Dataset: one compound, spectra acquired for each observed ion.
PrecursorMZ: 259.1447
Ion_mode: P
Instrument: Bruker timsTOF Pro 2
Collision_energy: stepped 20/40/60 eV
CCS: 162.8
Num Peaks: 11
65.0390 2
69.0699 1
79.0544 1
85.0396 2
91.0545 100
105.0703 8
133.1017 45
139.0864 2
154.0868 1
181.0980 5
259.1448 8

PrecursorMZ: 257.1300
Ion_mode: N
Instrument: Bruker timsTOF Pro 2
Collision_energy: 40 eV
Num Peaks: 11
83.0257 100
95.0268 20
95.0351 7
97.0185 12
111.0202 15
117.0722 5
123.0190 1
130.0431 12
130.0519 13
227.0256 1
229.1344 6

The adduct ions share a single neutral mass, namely 258.1374 from 259.1447 as [M+H]+; 258.1373 from 257.1300 as [M-H]-.
Formula:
C15H18N2O2
Fragment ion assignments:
from the [M-H]- precursor, 229.1344 C14H17N2O-, 130.0431 C9H6O-, 111.0202 C4H3N2O2-, 95.0268 C4H3N2O-, 83.0257 C3H3N2O-
Identify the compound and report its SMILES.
CC(C)C(CC(=O)Nc1cnoc1)c1ccccc1
